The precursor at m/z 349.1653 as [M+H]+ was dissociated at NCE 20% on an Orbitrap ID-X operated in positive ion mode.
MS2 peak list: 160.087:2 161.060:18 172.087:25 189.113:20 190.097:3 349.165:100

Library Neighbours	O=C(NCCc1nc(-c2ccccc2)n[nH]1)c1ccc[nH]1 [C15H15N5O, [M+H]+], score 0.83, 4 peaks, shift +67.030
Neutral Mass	348.1586
Candidate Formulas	C10H26F2N6OS2 (+0.8 ppm), C20H20N4O2 (-1.7 ppm), C15H20F4N4O (+2.0 ppm), C11H22FN8O2P (-2.0 ppm); 30 CHNOPSFCl formulas within 5 ppm
Formula	C20H20N4O2
Fragments	189.113 C10H13N4+, 172.087 C10H10N3+, 161.060 C10H9O2+
Smiles	Cn1cc(-c2ncccc2CNC(=O)CCC(=O)c2ccccc2)cn1
